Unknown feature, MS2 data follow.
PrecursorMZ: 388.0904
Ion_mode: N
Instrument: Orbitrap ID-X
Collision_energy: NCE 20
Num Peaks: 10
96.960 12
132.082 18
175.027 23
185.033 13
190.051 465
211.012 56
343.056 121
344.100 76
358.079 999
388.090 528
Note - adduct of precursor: [M-H]-. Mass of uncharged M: 389.0987. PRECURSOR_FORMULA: C19H13F3N3O3-. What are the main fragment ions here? 358.079 C18H11F3N3O2-; 344.100 C18H13F3N3O-; 211.012 C9H2F3N2O-; 190.051 C10H8NO3-. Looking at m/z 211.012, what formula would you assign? C9H2F3N2O-. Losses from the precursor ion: CH2O (formaldehyde) to 358.079. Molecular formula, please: C19H14F3N3O3. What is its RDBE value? 13. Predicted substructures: imide; alcohol; nitrile; urea; benzene ring; trifluoromethyl. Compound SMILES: CN1C(=O)N(c2ccc(C#N)c(C(F)(F)F)c2)C(=O)C1(CO)c1ccccc1.
